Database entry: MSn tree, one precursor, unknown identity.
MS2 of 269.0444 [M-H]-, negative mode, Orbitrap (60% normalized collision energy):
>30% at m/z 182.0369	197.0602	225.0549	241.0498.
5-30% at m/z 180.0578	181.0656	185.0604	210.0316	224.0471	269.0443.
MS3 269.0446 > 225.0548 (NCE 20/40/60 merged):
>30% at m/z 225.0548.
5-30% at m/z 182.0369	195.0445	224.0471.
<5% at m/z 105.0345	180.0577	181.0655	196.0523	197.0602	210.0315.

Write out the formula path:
C15H9O5- -(CO2)-> C14H9O3-
Q: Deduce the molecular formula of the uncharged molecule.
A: C15H10O5
Q: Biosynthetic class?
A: Polyketides > Polycyclic aromatic polyketides > Anthraquinones and anthrones
Q: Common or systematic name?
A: emodin
Q: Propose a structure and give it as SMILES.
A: Cc1cc(O)c2c(c1)C(=O)c1cc(O)cc(O)c1C2=O
Q: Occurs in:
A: Senna alata, Cassia javanica, Senna sophera and others
